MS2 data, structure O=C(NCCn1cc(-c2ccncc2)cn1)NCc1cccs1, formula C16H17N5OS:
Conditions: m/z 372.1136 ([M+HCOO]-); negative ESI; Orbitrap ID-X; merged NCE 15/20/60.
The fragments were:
Tall | 44.9976,144.0560,326.1081 [C16H16N5OS-]
Medium | 372.1141
Short | 155.0279 [C6H7N2OS-],117.0452
